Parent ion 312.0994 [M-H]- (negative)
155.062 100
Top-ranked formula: C16H15N3O4. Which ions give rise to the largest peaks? 155.062 C10H7N2-. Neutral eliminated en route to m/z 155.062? C6H7NO4. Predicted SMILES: O=C(O)C1CN(C(=O)c2cnc(-c3ccccc3)nc2)CCO1. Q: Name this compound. 4-(2-phenylpyrimidine-5-carbonyl)morpholine-2-carboxylic acid. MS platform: Bruker timsTOF Pro 2. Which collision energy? 40 eV. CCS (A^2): 177.8.
